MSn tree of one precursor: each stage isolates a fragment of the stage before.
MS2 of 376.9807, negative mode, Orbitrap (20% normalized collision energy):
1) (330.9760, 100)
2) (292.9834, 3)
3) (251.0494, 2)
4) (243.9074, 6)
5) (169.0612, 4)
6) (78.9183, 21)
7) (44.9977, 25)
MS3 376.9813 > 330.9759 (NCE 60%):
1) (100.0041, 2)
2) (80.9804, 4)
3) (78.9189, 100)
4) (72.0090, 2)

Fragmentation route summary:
C12H14BrN2O5S- -(CH2O2)-> C11H12BrN2O3S-
What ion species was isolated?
[M+HCOO]-
Molecular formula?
C11H13BrN2O3S
Structure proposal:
O1CCN(C(=O)CNC(=O)c2csc(Br)c2)CC1
